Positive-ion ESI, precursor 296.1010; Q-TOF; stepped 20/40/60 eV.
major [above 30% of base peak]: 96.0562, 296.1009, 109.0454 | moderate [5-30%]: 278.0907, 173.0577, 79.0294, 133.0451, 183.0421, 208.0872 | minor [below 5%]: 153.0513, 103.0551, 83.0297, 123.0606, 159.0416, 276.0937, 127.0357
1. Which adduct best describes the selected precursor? [M+H]+
2. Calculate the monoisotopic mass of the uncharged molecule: 295.0932
3. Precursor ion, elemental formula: C14H13F3N3O+
4. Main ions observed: 278.0907 C14H11F3N3+; 173.0577 C9H8F3+; 79.0294 C4H3N2+
5. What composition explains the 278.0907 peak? C14H11F3N3+
6. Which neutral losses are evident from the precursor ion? H2O (water) to 278.0907
7. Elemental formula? C14H12F3N3O
8. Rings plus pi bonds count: 9
9. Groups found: amide, benzene ring, trifluoromethyl
10. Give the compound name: 4,4,4-trifluoro-3-phenyl-N-(pyrazin-2-yl)butanamide
11. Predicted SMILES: FC(F)(F)C(CC(=O)Nc1cnccn1)c1ccccc1
